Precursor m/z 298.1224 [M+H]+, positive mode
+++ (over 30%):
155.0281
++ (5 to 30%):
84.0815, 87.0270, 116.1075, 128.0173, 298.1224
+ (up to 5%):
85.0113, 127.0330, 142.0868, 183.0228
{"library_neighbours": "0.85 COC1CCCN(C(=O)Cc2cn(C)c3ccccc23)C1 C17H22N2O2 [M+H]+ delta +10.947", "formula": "C13H19N3O3S", "fragments": "155.0281 C6H7N2OS+; 116.1075 C6H14NO+; 84.0815 C5H10N+", "smiles": "COC1CCCN(C(=O)C(=O)Nc2nc(C)c(C)s2)C1", "instrument": "Bruker timsTOF Pro 2", "collision_energy": "20/40/60 eV combined", "ccs": "170.7"}
